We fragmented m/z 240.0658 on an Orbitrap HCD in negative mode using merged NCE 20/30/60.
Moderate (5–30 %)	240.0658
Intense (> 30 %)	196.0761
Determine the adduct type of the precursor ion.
[M-H]-
Predicted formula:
C14H11NO3
Write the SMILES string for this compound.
O=C(O)c1cncc(-c2ccc3c(c2)CCO3)c1
